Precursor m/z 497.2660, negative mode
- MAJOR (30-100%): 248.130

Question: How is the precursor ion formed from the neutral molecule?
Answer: [2M-H]-
Question: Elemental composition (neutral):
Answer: C14H19NO3
Question: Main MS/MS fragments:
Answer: 248.130 C14H18NO3-
Question: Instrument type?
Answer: Bruker timsTOF Pro 2
Question: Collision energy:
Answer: 20 eV
Question: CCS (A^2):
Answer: 222.1
